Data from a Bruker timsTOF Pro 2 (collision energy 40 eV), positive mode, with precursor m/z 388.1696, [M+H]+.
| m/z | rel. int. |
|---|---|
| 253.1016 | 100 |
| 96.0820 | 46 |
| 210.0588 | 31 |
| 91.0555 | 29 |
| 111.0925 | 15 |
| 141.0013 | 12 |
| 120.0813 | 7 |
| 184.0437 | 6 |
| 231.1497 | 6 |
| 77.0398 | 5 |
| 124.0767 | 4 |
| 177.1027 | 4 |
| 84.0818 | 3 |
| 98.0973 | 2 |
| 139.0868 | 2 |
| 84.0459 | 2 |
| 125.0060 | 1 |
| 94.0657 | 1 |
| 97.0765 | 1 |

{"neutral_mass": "387.1617", "fragments": "210.0588 C10H12NO2S+, 141.0013 C6H5O2S+, 111.0925 C6H11N2+, 96.0820 C6H10N+, 91.0555 C7H7+", "formula": "C20H25N3O3S", "smiles": "O=C(CN1CCC(NS(=O)(=O)c2ccccc2)CC1)NCc1ccccc1", "name": "2-(4-benzenesulfonamidopiperidin-1-yl)-N-benzylacetamide"}
